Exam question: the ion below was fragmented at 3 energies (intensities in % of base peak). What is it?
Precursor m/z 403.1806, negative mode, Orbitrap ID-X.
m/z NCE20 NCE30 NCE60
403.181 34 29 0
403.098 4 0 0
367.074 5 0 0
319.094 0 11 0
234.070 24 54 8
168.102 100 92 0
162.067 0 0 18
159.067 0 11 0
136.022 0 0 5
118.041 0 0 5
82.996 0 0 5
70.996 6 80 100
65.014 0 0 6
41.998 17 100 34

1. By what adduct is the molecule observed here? [M-H]-
2. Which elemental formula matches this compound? C20H28N4O3S
3. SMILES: Cc1nc(-c2c(C)c(C)nn(C)c2=O)sc1C(=O)NCC(O)C1CCCCC1
